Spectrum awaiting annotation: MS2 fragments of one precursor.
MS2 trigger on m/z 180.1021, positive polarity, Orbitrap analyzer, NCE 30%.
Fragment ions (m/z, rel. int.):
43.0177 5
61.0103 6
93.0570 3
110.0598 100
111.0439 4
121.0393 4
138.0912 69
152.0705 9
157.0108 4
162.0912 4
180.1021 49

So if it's [M+H]+, the molecule itself is 180.1021 - 1.0073 = 179.0948 Da.
Just C10H13NO2 matches inside 5 ppm; mass error +1.1 ppm, RDBE 5.
Annotated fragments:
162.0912 C10H12NO+, loss of water (H2O)
152.0705 C8H10NO2+, loss of ethylene (C2H4)
138.0912 C8H12NO+, loss of ketene (C2H2O)
110.0598 C6H8NO+, loss of C4H6O
43.0177 C2H3O+, loss of C8H11NO
Fragmentation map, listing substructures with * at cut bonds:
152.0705 *Oc1ccc(NC(C)=O)cc1
138.0912 *Nc1ccc(OCC)cc1
110.0598 *Nc1ccc(O*)cc1
Identity: phenacetin, C10H13NO2, structure C(C)Oc1ccc(NC(C)=O)cc1.
Class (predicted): Benzenoids > Benzene and substituted derivatives > Anilides
